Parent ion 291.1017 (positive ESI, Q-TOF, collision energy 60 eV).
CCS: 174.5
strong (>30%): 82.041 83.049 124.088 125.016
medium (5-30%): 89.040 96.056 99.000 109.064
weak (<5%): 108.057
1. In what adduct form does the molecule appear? [M+H]+
2. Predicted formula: C14H15ClN4O
3. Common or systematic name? N-[(4-chlorophenyl)methyl]-5H,6H,7H,8H-[1,2,4]triazolo[4,3-a]pyridine-3-carboxamide
4. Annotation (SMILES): O=C(NCc1ccc(Cl)cc1)c1nnc2n1CCCC2
